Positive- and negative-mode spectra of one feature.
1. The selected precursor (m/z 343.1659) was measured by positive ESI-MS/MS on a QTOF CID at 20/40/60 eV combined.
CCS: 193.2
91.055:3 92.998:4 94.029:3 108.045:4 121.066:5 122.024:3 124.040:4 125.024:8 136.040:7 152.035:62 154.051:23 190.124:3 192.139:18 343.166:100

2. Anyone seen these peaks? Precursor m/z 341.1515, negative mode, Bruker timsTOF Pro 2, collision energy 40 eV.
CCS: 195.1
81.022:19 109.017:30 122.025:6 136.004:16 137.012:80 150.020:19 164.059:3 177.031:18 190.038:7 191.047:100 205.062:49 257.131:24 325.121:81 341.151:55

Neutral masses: 342.1586 from 343.1659 as [M+H]+; 342.1588 from 341.1515 as [M-H]-.
{"formula": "C19H22N2O4", "fragments": "from the [M-H]- precursor, 325.121 C18H17N2O4-; 257.131 C15H17N2O2-; 205.062 C10H9N2O3-; 191.047 C9H7N2O3-; 109.017 C5H3NO2-", "smiles": "C1(c2cccc(OC)c2)CCN(C(=O)c2c[nH]c(=O)cc2OC)CC1"}
